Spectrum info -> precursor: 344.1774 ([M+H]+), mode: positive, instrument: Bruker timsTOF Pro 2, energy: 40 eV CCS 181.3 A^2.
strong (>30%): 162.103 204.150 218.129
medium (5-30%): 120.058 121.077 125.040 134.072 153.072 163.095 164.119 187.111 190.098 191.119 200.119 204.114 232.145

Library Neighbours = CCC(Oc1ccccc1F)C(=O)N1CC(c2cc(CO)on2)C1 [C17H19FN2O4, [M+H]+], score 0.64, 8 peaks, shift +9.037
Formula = C19H22FN3O2
Fragments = 218.129 C12H16N3O+; 153.072 C9H10FO+; 125.040 C7H6FO+
Groups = amide; benzene ring; pyridine; pyrrolidine; aryl fluoride
Smiles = CCC(Oc1ccccc1F)C(=O)Nc1cccnc1N1CCCC1
Name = 2-(2-fluorophenoxy)-N-[2-(pyrrolidin-1-yl)pyridin-3-yl]butanamide
